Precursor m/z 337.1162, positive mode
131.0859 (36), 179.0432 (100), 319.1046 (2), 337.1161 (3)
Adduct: [M+H]+
Formula: C17H15F3N2O2
Smiles: O=C(Cc1ccc2c(c1)CCC2)Nc1cc(C(F)(F)F)c[nH]c1=O
Instrument: Bruker timsTOF Pro 2
Collision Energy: 20 eV
Ccs: 174.8
